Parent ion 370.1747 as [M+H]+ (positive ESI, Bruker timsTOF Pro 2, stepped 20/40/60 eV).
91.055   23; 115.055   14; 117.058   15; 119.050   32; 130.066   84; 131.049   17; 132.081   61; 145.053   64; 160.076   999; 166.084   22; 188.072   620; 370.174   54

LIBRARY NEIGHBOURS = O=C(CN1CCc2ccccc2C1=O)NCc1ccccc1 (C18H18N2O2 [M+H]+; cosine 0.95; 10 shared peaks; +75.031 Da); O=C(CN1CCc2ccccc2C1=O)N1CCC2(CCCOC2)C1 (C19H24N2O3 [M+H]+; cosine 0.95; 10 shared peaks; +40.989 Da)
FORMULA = C18H22F3N3O2
GROUPS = amide, lactam, tertiary amine, benzene ring, piperidine, trifluoromethyl
SMILES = O=C(CN1CCc2ccccc2C1=O)NC1CCCN(CC(F)(F)F)C1
